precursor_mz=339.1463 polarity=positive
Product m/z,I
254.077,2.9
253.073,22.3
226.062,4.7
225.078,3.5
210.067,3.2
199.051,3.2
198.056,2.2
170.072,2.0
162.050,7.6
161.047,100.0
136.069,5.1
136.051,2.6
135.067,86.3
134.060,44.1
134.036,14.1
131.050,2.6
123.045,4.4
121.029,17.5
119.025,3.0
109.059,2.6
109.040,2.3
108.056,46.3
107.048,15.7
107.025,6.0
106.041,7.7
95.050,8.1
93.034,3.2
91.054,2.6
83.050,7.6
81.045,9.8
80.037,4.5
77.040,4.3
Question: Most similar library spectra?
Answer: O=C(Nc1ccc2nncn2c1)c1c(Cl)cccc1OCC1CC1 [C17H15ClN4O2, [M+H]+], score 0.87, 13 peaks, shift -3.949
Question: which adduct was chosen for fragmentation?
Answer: [M+H]+
Question: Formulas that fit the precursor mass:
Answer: C11H23F4N2O3P (+2.3 ppm), C18H18N4O3 (+3.4 ppm), C9H23N8O2PS (-3.6 ppm), C16H28Cl2O3 (-7.5 ppm); 52 CHNOPSFCl formulas within 10 ppm
Question: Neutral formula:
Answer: C18H18N4O3
Question: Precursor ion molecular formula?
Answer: C18H19N4O3+
Question: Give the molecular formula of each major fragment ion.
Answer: 253.073 C13H9N4O2+, 161.047 C7H5N4O+, 135.067 C6H7N4+, 134.060 C8H8NO+, 121.029 C7H5O2+
Question: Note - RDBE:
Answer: 12
Question: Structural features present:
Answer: amide; benzene ring; pyridine
Question: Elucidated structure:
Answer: C1COC(COc2ccccc2C(=O)Nc2ccc3nncn3c2)C1
Question: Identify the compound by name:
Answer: 2-[(oxolan-2-yl)methoxy]-N-{[1,2,4]triazolo[4,3-a]pyridin-6-yl}benzamide
Question: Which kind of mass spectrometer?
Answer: Bruker timsTOF Pro 2
Question: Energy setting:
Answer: 60 eV
Question: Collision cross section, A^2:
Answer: 180.7
